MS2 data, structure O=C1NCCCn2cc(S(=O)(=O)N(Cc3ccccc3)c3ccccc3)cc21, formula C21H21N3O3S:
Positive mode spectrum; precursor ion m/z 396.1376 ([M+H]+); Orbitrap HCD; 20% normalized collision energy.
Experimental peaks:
mass, Relative intensity, Ion
44.0140, 2, 
91.0540, 69, C7H7+
133.0758, 8, C8H9N2+
151.0865, 6, C8H11N2O+
182.0965, 12, C13H12N+
183.1044, 37, 
213.0331, 25, C8H9N2O3S+
240.1259, 4, 
241.1338, 100, 
303.0803, 7, C15H15N2O3S+
318.0910, 6, C15H16N3O3S+
332.1759, 5, 
396.1379, 97, C21H22N3O3S+
